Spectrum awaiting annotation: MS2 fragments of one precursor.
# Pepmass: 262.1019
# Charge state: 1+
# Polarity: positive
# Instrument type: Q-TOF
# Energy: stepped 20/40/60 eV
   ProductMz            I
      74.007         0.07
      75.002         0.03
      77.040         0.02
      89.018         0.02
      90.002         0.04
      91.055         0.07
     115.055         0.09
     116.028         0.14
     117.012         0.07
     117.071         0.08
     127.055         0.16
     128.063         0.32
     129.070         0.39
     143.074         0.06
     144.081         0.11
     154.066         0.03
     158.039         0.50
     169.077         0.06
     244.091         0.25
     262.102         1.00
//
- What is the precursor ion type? [M+H]+
- Which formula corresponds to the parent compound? C13H15N3OS
- Molecular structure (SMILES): Cc1nsc(N2CC(O)CC2c2ccccc2)n1
